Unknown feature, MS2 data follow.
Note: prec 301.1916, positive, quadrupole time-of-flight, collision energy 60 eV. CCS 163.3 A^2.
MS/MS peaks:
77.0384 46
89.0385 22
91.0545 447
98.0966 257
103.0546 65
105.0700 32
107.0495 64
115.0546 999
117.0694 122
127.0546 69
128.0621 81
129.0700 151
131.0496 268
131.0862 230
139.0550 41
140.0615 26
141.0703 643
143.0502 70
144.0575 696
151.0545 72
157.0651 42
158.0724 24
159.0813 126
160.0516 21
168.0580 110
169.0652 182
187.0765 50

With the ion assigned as [M+H]+, the free molecule has mass 301.1916 - 1.0073 = 300.1843.
Against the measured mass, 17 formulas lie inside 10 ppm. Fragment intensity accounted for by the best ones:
C9H26FN6O2P +1.4 ppm, 44%
C18H24N2O2 +1.8 ppm, 99%
C8H22F2N8O2 +3.1 ppm, 41%
C13H25ClN6 +4.7 ppm, 49%
C11H21FN8O +7.0 ppm, 50%
m/z 187.0765 fits C12H11O2+ from C18H24N2O2 but has no sub-formula in C11H21FN8O.
Final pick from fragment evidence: C18H24N2O2, at +1.8 ppm, RDBE 8.
Fragments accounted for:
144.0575 C10H8O+, loss of C8H17N2O
141.0703 C11H9+, loss of C7H16N2O2
131.0496 C9H7O+, loss of C9H18N2O
115.0546 C9H7+, loss of C9H18N2O2
91.0545 C7H7+, loss of C11H18N2O2
Annotation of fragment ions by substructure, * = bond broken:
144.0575 *CC1(*)CCOc2ccccc21
131.0496 *C1(*)CCOc2ccccc21
The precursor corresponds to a C18H24N2O2 species with structure NCC1CCCN(C(=O)C2CC23CCOc2ccccc23)C1.
